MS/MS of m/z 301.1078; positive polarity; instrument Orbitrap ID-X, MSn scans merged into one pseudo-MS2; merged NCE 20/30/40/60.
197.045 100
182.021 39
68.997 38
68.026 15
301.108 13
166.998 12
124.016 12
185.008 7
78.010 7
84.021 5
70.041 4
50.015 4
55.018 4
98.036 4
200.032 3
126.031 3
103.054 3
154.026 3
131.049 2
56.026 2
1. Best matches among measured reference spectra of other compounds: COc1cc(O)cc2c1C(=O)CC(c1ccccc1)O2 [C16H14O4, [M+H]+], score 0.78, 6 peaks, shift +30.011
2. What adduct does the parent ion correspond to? [M+H]+
3. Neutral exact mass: 300.0998
4. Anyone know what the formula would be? C17H16O5
5. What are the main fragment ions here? 197.045 C9H9O5+; 182.021 C8H6O5+; 124.016 C6H4O3+; 55.018 C3H3O+
6. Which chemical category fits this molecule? Cinnamylphenols
7. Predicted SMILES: COc1cc(O)c(O)c(OC)c1C(=O)C=Cc1ccccc1
